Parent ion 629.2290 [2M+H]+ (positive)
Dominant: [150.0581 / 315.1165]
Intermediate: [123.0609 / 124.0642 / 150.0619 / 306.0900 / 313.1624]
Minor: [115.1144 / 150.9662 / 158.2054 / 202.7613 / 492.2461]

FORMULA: C14H19FN2O3S
FRAGMENTS: 150.0581 C5H12NO2S+; 123.0609 C8H8F+
SMILES: Cc1ccc(CNC(=O)NCC2CCCS2(=O)=O)cc1F
INSTRUMENT: Bruker timsTOF Pro 2
COLLISION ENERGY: stepped 20/40/60 eV
CCS: 229.0
